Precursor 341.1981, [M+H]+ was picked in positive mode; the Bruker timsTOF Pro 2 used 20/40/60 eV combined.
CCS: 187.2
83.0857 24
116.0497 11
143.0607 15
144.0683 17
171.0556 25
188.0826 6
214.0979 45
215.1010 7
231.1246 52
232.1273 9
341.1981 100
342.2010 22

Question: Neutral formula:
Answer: C19H24N4O2
Question: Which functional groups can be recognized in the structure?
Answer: amide; benzene ring; imidazole
Question: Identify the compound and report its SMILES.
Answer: O=C(NCCNC(=O)C1CCCCC1)c1cccc(-n2ccnc2)c1
